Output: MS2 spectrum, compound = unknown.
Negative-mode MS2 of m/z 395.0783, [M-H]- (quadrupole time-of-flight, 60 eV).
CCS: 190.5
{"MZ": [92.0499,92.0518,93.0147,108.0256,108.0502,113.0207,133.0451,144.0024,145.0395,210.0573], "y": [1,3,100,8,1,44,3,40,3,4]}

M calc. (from [M-H]-): 395.0783 + 1.0073 = 396.0856 Da
Of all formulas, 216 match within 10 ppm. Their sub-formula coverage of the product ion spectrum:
C20H14F2N4OS -0.2 ppm, 100%
C14H13F5N4O4 -0.3 ppm, 100%
C12H10F2N10O4 +0.3 ppm, 100%
C19H16ClF3N2O2 +0.8 ppm, 100%
C14H16N6O6S +0.9 ppm, 100%
Both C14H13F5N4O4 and C19H16ClF3N2O2 rationalize the MS/MS pattern to the same extent, and the correct formula is C19H16ClF3N2O2 (+0.8 ppm, RDBE 11).
Major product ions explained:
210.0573 C13H8NO2-, loss of C6H7ClF3N
144.0024 C6H4ClFN-, loss of C13H11F2NO2
113.0207 C6H3F2-, loss of C13H12ClFN2O2
108.0256 C6H3FN-, loss of C13H12ClF2NO2
93.0147 C6H2F-, loss of C13H13ClF2N2O2
Give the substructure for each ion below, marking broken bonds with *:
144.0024 *Nc1ccc(F)cc1Cl
113.0207 *c1ccc(F)cc1F
108.0256 *Nc1ccc(F)cc1*
Correct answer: N1(C(=O)c2ccc(F)cc2F)CCC(C(=O)Nc2ccc(F)cc2Cl)CC1 with formula C19H16ClF3N2O2
